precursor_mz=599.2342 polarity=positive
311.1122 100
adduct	[2M+Na]+
neutral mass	288.1222
formula	C14H16N4O3
instrument	Bruker timsTOF Pro 2
collision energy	20 eV
ccs	232.8
